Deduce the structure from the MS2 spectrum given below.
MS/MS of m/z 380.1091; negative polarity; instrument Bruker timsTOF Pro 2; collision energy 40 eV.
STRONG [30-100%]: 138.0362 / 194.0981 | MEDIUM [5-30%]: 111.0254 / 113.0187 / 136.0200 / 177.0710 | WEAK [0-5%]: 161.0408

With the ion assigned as [M+HCOO]-, the free molecule has mass 380.1091 - 44.9982 = 335.1109.
67 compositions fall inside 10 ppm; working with C16H18FN3O2S (+1.6 ppm; RDBE 9).
Peak-by-peak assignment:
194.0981 C11H13FNO-, loss of C6H6N2O3S
138.0362 C7H5FNO-, loss of C10H14N2O3S
136.0200 C7H3FNO-, loss of C10H16N2O3S
111.0254 C6H4FO-, loss of C11H15N3O3S
Rough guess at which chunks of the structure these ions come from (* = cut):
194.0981 *NC1CC(C)(C)Oc2cc(F)ccc21
111.0254 *Oc1cc(F)ccc1*
Name: 1-(7-fluoro-2,2-dimethyl-3,4-dihydro-2H-1-benzopyran-4-yl)-3-[(1,3-thiazol-4-yl)methyl]urea; Formula: C16H18FN3O2S; SMILES: CC1(C)CC(NC(=O)NCc2cscn2)c2ccc(F)cc2O1
